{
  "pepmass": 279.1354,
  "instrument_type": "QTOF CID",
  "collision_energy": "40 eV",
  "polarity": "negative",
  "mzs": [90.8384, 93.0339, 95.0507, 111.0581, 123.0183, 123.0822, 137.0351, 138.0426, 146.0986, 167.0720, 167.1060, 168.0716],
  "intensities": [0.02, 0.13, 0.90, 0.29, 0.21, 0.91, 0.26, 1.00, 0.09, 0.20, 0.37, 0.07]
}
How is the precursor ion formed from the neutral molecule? [M-H]-. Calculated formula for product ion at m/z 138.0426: C6H6N2O2-. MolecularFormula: C14H20N2O4. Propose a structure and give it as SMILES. C(=O)(CC1CCC(C(=O)O)CC1)Nc1c(C)noc1C.
